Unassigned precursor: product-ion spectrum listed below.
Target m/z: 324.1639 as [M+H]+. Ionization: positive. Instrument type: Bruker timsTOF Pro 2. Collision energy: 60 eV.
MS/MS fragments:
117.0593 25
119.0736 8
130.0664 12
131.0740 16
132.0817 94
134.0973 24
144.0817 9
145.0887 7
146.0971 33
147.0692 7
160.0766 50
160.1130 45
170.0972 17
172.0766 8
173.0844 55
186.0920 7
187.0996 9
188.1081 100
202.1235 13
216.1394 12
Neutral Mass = 323.1555
Precursor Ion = C17H26NO3S+
Fragments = 188.1081 C12H14NO+; 173.0844 C11H11NO+; 170.0972 C12H12N+; 160.1130 C11H14N+; 160.0766 C10H10NO+; 146.0971 C10H12N+; 134.0973 C9H12N+; 132.0817 C9H10N+
Formula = C17H25NO3S
Rdbe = 6
Groups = amide; benzene ring
Smiles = CCc1cccc2c1N(C(=O)C(C)S(=O)(=O)C(C)C)CCC2
Name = 1-(8-ethyl-1,2,3,4-tetrahydroquinolin-1-yl)-2-(propane-2-sulfonyl)propan-1-one
